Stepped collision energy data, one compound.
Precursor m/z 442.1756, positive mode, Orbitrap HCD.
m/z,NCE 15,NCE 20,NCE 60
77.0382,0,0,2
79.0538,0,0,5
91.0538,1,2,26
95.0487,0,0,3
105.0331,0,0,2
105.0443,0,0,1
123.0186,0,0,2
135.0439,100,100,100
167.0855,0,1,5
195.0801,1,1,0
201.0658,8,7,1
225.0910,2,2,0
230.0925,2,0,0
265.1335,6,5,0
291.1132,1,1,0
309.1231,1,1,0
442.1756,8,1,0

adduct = [M+H]+
fragments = 135.0439 C8H7O2+, 91.0538 C7H7+
formula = C26H23N3O4
smiles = c1ccc(COc2nn(Cc3ccccc3)cc2C(=O)NCc2ccc3c(c2)OCO3)cc1
